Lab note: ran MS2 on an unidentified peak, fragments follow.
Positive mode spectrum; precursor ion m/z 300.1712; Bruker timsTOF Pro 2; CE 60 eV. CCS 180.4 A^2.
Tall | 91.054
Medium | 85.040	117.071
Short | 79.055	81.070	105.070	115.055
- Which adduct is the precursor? [M+H]+
- Proposed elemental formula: C17H21N3O2
- SMILES: Cc1nnc(CNC(=O)C2CCC(c3ccccc3)CC2)o1
